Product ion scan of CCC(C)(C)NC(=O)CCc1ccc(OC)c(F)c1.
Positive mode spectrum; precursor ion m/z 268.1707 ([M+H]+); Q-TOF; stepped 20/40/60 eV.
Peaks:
{198.093, 19} "C10H13FNO2+" | {181.067, 5} "C10H10FO2+" | {153.072, 2} "C9H10FO+" | {139.056, 100} "C8H8FO+" | {109.046, 2} "C7H6F+" | {105.034, 4} | {96.038, 4} "C6H5F+" | {77.039, 8} "C6H5+"
Ion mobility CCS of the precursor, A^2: 164.5
